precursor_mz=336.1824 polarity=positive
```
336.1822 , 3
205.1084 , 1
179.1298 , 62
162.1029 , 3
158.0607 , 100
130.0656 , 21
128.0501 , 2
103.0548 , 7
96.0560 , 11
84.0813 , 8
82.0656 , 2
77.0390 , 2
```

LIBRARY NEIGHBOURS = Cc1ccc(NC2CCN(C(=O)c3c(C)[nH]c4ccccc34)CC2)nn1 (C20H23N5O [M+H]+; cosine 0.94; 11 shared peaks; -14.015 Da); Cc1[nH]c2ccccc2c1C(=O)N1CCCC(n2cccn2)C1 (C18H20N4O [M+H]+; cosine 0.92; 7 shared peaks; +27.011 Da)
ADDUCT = [M+H]+
NEUTRAL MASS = 335.1746
CANDIDATE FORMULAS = C13H26ClF4N3 (0.0 ppm), C19H21N5O (+1.5 ppm), C13H25F4NO4 (+9.4 ppm); 28 CHNOPSFCl formulas within 10 ppm
FORMULA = C19H21N5O
FRAGMENTS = 179.1298 C9H15N4+, 158.0607 C10H8NO+, 130.0656 C9H8N+, 96.0560 C4H6N3+, 84.0813 C5H10N+
GROUPS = amide, benzene ring, indole, piperidine
SMILES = C1CN(C(=O)c2c(C)[nH]c3ccccc23)CCC1Nc1cccnn1
INSTRUMENT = Bruker timsTOF Pro 2
COLLISION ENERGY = 20/40/60 eV combined
CCS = 178.4
